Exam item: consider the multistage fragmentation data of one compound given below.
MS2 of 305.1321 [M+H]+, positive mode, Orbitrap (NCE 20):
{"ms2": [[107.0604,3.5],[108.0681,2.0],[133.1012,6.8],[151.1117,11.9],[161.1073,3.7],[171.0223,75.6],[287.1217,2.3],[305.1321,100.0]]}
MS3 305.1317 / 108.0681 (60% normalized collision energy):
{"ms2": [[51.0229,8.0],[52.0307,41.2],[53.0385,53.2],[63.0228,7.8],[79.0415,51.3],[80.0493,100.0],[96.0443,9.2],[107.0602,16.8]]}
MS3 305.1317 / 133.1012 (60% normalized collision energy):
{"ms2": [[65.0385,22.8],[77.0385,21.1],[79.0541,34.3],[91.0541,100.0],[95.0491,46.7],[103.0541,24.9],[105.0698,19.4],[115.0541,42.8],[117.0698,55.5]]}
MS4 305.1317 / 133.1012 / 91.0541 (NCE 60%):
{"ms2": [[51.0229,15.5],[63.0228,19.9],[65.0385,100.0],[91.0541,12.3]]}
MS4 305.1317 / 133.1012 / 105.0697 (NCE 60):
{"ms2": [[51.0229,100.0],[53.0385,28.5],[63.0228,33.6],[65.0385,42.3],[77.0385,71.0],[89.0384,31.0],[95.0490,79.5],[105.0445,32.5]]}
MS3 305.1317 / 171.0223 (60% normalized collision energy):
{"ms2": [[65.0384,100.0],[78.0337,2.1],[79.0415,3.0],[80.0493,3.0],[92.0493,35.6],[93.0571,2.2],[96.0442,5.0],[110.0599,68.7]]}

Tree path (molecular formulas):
C16H21N2O2S+, minus C10H13O2S gives C6H8N2+
C16H21N2O2S+, minus C6H8N2O2S gives C10H13+, minus C3H6 gives C7H7+
C16H21N2O2S+, minus C6H8N2O2S gives C10H13+, minus C2H4 gives C8H9+
C16H21N2O2S+, minus C10H14 gives C6H7N2O2S+
{"formula": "C16H20N2O2S", "smiles": "Cc1cc(C)c(C)c(S(=O)(=O)NCc2ccccn2)c1C"}
